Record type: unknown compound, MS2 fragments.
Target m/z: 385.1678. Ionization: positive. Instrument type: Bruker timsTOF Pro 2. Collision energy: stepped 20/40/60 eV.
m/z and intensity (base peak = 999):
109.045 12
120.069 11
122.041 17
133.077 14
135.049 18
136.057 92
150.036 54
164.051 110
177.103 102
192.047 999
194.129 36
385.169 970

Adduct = [M+H]+
Formula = C20H21FN4O3
Smiles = O=C1CCc2cc(C(=O)NCc3cccc(N4CCOCC4)n3)c(F)cc2N1
